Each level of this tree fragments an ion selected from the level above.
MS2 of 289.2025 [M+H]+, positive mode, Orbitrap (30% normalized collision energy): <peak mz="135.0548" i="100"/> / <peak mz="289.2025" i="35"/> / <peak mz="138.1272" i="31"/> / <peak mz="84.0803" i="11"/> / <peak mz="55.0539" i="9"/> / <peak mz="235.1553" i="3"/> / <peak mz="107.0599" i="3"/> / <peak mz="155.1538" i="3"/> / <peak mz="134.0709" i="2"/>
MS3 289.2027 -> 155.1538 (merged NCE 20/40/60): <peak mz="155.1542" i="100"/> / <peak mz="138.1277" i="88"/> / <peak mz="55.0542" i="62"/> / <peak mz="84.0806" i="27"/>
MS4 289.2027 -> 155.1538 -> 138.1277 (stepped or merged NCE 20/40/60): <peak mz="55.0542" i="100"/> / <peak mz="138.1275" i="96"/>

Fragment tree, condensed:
C16H25N4O+ -(C7H6N2O)-> C9H19N2+ -(H3N)-> C9H16N+
1. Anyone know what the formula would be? C16H24N4O
2. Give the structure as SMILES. O=C(CCc1cnccn1)NC1CCN(CC2CC2)CC1
